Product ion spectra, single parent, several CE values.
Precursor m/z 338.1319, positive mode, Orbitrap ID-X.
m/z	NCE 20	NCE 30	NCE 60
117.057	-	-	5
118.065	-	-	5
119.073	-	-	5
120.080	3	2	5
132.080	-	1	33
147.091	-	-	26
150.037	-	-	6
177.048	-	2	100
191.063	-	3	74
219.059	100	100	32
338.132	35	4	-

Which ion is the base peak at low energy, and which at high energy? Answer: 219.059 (C11H11N2OS+) and 177.048 (C9H9N2S+), respectively.
PRECURSOR_TYPE: [M+H]+
What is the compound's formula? C19H19N3OS
Inferred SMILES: Cc1cc2nc(SCC(=O)N3CCc4ccccc43)[nH]c2cc1C
